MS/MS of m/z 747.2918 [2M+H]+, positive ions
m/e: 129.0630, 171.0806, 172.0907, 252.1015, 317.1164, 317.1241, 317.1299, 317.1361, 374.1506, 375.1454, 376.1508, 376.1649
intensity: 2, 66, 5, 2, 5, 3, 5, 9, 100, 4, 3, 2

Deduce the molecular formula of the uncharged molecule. C22H19N3O3
Elemental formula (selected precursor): C44H39N6O6+
Can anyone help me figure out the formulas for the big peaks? 374.1506 C22H20N3O3+; 171.0806 C12H11O+
Key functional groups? amide; methoxy; benzene ring; pyridine
Give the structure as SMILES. COc1ccc2cc(CN(C)C(=O)c3cc(-c4cccnc4)on3)ccc2c1
MS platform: Bruker timsTOF Pro 2
Collision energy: 40 eV
CCS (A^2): 270.9
